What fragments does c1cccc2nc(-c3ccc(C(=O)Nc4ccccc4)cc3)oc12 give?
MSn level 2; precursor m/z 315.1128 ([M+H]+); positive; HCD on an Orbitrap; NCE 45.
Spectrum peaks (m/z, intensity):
315.1128 349
222.0550 999
196.0757 187
195.0678 152
194.0599 195
120.0443 90
92.0492 126
